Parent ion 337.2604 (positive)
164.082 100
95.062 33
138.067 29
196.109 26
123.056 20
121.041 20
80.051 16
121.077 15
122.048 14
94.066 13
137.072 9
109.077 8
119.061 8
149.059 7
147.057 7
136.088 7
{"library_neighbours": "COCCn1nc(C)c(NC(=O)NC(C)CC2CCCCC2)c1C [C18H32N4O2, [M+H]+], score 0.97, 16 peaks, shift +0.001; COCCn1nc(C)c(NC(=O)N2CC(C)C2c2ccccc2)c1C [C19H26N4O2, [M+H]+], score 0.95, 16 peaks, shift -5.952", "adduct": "[M+H]+", "formula": "C18H32N4O2", "groups": "methoxy, urea, pyrazole", "smiles": "COCCn1nc(C)c(NC(=O)NCC2(C)CCCCCC2)c1C", "instrument": "Bruker timsTOF Pro 2", "collision_energy": "60 eV", "ccs": "194.6"}
